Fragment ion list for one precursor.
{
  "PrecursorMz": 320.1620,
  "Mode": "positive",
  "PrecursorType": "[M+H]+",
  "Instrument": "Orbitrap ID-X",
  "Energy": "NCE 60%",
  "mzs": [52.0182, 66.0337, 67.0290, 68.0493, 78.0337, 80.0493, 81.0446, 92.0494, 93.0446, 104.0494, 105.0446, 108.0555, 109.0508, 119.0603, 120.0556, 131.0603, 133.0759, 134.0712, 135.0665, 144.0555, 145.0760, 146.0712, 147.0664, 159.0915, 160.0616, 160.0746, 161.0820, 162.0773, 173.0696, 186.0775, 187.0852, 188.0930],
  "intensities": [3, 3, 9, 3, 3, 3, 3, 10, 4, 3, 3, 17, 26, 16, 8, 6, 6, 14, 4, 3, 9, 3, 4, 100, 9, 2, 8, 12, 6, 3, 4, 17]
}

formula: C17H17N7
smiles: Cc1cc(N2CC(n3c(C)nc4ccccc43)C2)n2ncnc2n1
